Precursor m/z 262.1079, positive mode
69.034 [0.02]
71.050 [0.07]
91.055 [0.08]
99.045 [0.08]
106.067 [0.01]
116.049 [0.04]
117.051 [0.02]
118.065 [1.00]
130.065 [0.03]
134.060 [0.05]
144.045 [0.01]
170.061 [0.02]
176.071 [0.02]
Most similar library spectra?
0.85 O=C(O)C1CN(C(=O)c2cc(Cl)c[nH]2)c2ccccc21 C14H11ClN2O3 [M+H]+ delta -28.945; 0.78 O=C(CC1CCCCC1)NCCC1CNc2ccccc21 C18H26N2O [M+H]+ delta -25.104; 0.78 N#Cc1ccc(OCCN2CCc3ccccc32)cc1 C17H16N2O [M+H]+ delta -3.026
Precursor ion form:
[M+H]+
Molecule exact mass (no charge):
261.1001
Possible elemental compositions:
C14H15NO4 (+2.0 ppm), C12H17F2NOS (+2.8 ppm), C15H11N5 (-3.1 ppm), C9H15F4NO3 (+7.0 ppm); 17 CHNOPSFCl formulas within 10 ppm
Identify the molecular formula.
C14H15NO4
Precursor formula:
C14H16NO4+
What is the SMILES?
O=C(O)C1CN(C(=O)C2CCOC2)c2ccccc21
Instrument:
Bruker timsTOF Pro 2
Energy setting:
40 eV
CCS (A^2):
154.3
